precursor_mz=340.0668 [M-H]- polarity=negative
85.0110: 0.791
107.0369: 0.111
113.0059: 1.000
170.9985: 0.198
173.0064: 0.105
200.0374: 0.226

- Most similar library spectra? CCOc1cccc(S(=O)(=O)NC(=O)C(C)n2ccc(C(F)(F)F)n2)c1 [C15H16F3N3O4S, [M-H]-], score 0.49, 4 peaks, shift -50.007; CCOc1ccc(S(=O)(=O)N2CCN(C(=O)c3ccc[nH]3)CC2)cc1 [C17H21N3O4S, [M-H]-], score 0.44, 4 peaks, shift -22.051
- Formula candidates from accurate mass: C9H16ClN5O7 (+0.7 ppm), C19H11N5S (+1.6 ppm), C13H18F3NO2S2 (+2.8 ppm), C15H19NO4S2 (-4.3 ppm), C16H9F2N5O2 (+4.8 ppm); 41 CHNOPSFCl formulas within 5 ppm
- Elemental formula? C15H19NO4S2
- Elucidated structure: CCOc1ccc(S(=O)(=O)NCCSCc2ccco2)cc1
- Which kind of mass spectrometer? Orbitrap ID-X
- Collision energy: NCE 60
